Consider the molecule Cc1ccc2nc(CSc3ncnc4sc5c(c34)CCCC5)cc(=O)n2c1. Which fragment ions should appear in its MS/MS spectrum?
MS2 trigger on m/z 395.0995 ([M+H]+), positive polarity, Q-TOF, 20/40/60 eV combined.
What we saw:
**abundant, over 30%** 395.0998 [C20H19N4OS2+] 334.1243 146.0839 [C9H10N2+]
**less abundant, 5 to 30%** 362.1200 361.1110 333.1168 319.1006 227.0634 226.0557 177.0479 [C9H9N2S+] 174.0787 [C10H10N2O+] 145.0762 [C9H9N2+]
Ion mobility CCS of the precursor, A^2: 193.4
